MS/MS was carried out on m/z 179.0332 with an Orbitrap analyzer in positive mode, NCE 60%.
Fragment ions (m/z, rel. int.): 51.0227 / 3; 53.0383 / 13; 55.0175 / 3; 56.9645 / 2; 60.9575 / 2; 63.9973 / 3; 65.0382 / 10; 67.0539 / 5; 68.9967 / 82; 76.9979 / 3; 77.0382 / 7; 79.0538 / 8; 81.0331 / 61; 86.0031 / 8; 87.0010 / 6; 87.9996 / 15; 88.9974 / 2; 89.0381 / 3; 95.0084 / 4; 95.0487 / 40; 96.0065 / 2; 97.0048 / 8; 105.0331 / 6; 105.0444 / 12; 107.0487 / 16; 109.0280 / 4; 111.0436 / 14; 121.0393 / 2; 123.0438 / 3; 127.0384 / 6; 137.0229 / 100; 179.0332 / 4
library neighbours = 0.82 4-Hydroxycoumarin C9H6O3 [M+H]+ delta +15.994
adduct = [M+H]+
formula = C9H6O4
fragments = 77.0382 C6H5+
diagnostic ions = 77.0382 = phenyl
class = Coumarins and derivatives
name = 4,7-Dihydroxycoumarin
smiles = O=c1cc(O)c2ccc(O)cc2o1
